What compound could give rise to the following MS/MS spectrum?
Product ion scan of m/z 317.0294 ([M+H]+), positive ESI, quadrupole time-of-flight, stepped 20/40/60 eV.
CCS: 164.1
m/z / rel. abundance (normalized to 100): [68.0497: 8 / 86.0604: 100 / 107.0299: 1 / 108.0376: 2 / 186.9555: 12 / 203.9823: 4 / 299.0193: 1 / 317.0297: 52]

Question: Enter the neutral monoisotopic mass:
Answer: 316.0223
Question: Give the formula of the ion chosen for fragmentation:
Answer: C12H15BrFN2O2+
Question: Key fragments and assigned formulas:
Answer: 186.9555 C7H5BrF+; 86.0604 C4H8NO+; 68.0497 C4H6N+
Question: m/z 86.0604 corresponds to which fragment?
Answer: C4H8NO+
Question: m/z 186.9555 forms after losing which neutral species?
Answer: C5H10N2O2
Question: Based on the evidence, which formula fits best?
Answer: C12H14BrFN2O2
Question: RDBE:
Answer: 6
Question: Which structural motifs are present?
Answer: amide; alcohol; secondary amine; benzene ring; pyrrolidine; aryl fluoride; aryl bromide
Question: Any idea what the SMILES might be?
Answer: O=C(NCc1cc(F)ccc1Br)C1CC(O)CN1
